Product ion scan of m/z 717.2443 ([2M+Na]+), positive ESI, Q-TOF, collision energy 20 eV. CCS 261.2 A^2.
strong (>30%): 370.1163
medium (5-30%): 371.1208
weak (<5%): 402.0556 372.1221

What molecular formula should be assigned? C20H17N3O3
